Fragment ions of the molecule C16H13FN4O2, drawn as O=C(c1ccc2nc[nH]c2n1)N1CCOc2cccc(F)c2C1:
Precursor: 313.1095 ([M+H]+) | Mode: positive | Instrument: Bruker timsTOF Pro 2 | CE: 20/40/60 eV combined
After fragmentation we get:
118.0406:100 145.0501:12[C7H5N4+] 145.0525:9 146.0327:14[C7H4N3O+] 146.0359:40 189.0753:62[C9H9N4O+] 189.0823:39 313.1073:39[C16H14FN4O2+]
Ion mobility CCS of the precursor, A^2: 167.9
